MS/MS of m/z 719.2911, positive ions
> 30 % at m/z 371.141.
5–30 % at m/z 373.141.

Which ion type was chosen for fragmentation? [2M+Na]+. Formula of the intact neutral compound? C18H24N2O3S. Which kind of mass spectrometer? Bruker timsTOF Pro 2. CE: 20 eV. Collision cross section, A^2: 251.9.
